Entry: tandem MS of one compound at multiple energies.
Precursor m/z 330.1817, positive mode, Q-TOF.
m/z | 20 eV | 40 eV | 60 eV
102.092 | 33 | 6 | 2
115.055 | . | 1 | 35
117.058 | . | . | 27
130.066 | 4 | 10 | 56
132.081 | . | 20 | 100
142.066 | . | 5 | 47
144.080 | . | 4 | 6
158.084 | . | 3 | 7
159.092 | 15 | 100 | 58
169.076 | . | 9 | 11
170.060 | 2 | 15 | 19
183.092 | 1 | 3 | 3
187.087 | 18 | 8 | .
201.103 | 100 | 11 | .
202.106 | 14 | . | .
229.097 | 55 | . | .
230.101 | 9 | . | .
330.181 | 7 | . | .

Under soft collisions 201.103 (C12H13N2O+) leads; under hard collisions 132.081 (C9H10N+) leads.
1. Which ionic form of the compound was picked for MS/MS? [M+H]+
2. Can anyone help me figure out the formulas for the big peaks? 229.097 C13H13N2O2+; 201.103 C12H13N2O+; 187.087 C11H11N2O+; 170.060 C11H8NO+; 169.076 C11H9N2+; 159.092 C10H11N2+; 142.066 C10H8N+; 132.081 C9H10N+
3. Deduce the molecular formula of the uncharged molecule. C18H23N3O3
4. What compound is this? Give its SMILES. c1(CC(NC(C)=O)C(=O)NCC2CCOC2)c[nH]c2ccccc12
